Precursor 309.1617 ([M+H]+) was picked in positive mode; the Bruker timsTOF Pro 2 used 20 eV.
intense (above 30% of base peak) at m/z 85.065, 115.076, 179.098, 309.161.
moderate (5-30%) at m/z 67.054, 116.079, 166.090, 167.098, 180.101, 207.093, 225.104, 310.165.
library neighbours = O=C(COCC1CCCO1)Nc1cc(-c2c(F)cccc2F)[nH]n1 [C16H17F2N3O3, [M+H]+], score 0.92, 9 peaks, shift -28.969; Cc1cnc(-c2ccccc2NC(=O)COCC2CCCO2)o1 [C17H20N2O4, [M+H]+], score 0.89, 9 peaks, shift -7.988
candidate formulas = C18H25ClO2 (+0.4 ppm), C16H21FN2O3 (+2.6 ppm), C12H20N8S (+4.1 ppm), C14H18F2N6 (-5.4 ppm), C10H22FN6O2P (+6.0 ppm); 28 CHNOPSFCl formulas within 10 ppm
formula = C16H21FN2O3
groups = amide, aniline nitrogen, benzene ring, aryl fluoride
smiles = CN1CCN(C(=O)COCC2CCCO2)c2ccc(F)cc21
